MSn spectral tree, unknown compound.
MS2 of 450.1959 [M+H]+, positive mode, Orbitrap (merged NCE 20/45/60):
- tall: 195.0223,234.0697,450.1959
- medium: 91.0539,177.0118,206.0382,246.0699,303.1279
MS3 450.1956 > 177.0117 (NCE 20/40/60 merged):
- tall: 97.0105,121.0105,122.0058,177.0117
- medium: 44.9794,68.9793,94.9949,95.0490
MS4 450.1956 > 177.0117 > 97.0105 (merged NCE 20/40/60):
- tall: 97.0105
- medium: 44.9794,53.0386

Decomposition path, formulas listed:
C24H28N5O2S+ -(C16H23N3O)-> C8H5N2OS+
Formula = C24H27N5O2S
Name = 1-BENZYL-3-{4-[3-(THIOPHEN-2-YL)-1H-PYRAZOLE-5-CARBONYL]-1,4-DIAZEPAN-1-YL}PYRROLIDIN-2-ONE
Smiles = O=C(c1cc(-c2cccs2)[nH]n1)N1CCCN(C2CCN(Cc3ccccc3)C2=O)CC1
